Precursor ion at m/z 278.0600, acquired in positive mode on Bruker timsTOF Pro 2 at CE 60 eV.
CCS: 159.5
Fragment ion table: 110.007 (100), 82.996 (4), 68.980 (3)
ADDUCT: [M+H]+
FORMULA: C12H11N3O3S
FRAGMENTS: 82.996 C4H3S+
SMILES: Cc1oc(-c2cccs2)nc1Cn1c(C)noc1=O
